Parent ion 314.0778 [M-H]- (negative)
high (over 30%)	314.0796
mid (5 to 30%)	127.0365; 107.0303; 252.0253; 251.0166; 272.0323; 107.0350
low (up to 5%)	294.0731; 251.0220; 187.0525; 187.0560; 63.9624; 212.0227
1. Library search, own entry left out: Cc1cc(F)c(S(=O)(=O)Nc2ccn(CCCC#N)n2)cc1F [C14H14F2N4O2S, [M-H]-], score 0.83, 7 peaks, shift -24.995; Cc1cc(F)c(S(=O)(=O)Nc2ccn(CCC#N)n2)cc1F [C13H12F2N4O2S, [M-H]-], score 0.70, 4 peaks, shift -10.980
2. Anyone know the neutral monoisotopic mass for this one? 315.0853
3. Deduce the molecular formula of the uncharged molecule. C13H15F2N3O2S
4. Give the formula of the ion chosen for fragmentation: C13H14F2N3O2S-
5. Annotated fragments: 252.0253 C10H7FN3O2S-, 127.0365 C7H5F2-, 107.0303 C7H4F-
6. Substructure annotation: sulfonamide; benzene ring; pyrazole; aryl fluoride
7. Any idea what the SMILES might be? n1(C(C)C)ccc(NS(=O)(=O)c2cc(C)c(F)cc2F)n1
8. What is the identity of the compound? 2,4-difluoro-5-methyl-N-[1-(propan-2-yl)-1H-pyrazol-3-yl]benzene-1-sulfonamide
9. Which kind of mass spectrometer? Bruker timsTOF Pro 2
10. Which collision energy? stepped 20/40/60 eV
11. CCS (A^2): 169.7
